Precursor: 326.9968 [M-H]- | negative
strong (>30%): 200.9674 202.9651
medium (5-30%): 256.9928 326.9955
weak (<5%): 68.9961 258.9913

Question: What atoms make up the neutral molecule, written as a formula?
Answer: C10H12BrF3N2O2
Question: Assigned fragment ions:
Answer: 256.9928 C9H10BrN2O2-; 200.9674 C6H6BrN2O-
Question: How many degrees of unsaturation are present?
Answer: 4
Question: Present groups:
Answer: amide, alcohol, trifluoromethyl, aryl bromide
Question: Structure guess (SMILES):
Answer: Cn1cc(Br)cc1C(=O)NCCC(O)C(F)(F)F
Question: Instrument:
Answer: Bruker timsTOF Pro 2
Question: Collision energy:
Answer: 20 eV
Question: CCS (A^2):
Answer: 159.3
